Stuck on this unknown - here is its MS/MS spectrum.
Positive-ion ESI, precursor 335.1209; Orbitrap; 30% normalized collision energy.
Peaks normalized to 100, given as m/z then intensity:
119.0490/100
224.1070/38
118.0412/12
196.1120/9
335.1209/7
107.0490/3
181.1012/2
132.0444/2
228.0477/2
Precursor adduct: [M+H]+
PRECURSOR_FORMULA: C20H19N2OS+
Fragmentation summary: 224.1070 C15H14NO+, 119.0490 C8H7O+, 118.0412 C8H6O+
Loss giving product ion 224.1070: C5H5NS
Molecular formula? C20H18N2OS
Functional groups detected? amide, thioether, benzene ring, pyridine
Write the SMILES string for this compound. Cc1ccc(NC(=O)c2ccc(CSc3ccccn3)cc2)cc1
